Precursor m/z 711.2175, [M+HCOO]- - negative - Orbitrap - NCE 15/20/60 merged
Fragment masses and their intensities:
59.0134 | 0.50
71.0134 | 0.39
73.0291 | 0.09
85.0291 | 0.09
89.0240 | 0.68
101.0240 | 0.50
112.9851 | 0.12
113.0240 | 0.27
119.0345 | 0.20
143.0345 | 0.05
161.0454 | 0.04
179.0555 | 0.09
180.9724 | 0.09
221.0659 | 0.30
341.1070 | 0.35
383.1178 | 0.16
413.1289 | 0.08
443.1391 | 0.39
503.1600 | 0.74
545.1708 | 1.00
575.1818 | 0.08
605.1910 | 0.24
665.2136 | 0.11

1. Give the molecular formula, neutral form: C24H42O21
2. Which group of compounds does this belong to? Organooxygen compounds / Carbohydrates and carbohydrate conjugates
3. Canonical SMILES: C(OC1OC(CO)C(O)C(O)C1O)C1OC(OCC2OC(OCC3OC(O)C(O)C(O)C3O)C(O)C(O)C2O)C(O)C(O)C1O
4. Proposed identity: Isomaltotetraose
5. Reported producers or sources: Lentinula edodes
